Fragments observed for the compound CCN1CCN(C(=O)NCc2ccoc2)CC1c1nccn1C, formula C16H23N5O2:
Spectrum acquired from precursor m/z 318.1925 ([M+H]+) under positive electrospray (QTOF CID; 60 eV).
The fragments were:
strong: 83.0607	84.0683	84.0813	97.0763	111.0921	112.0997	113.1073
medium: 81.0340	96.0687	155.1054
weak: 82.0530	99.0921
CCS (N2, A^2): 172.4
